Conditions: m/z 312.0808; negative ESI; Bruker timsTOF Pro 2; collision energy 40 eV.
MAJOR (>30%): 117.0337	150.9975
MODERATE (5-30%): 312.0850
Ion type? [M-H]-
Formulas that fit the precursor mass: C16H15N3O2S (-1.3 ppm), C10H20ClN3O4S (+5.7 ppm), C8H20ClN7S2 (-9.4 ppm); 53 CHNOPSFCl formulas within 10 ppm
Molecular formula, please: C16H15N3O2S
Unsaturation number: 11
Inferred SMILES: CN1CCc2nc(NC(=O)c3cc4ccccc4o3)sc2C1
Name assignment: N-{5-methyl-4H,5H,6H,7H-[1,3]thiazolo[5,4-c]pyridin-2-yl}-1-benzofuran-2-carboxamide
